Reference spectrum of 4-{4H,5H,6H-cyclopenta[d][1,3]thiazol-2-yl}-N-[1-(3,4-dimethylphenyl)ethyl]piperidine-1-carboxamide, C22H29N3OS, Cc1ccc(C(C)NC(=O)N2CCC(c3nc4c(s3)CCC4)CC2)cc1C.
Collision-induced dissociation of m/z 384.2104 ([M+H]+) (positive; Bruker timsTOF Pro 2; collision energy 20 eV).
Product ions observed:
strong (>30%): 133.1018 [C10H13+] 235.0908 [C12H15N2OS+] 252.1172 [C12H18N3OS+]
medium (5-30%): 254.1146
weak (<5%): 209.1115 [C11H17N2S+] 237.0882 384.2105 [C22H30N3OS+]
Ion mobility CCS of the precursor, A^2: 186.1
